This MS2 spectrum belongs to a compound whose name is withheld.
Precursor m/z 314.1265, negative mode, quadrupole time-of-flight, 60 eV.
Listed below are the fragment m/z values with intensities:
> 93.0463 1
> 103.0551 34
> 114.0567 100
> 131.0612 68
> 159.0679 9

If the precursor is [M-H]-, then M = 314.1265 + 1.0073 = 315.1338 Da.
Filtering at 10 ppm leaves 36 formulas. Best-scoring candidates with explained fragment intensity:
C12H18FN5O4 -1.6 ppm, 100%
C15H17N5O3 +2.0 ppm, 100%
C13H22N3O4P -3.2 ppm, 100%
C14H22ClN3O3 -3.8 ppm, 100%
Parsimony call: C15H17N5O3 (+2.0 ppm, RDBE 10) beats C12H18FN5O4, which covers the fragments equally but needs more heteroatom kinds.
Can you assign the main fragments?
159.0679 C8H7N4-, loss of C7H9NO3
114.0567 C5H8NO2-, loss of C10H8N4O
Candidate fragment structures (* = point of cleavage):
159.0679 *n1nnc(-c2ccc(C)cc2)n1
114.0567 *N1CCCC1C(=O)O
Result: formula C15H17N5O3, SMILES C(=O)(Cn1nnc(-c2ccc(C)cc2)n1)N1CCCC1C(=O)O
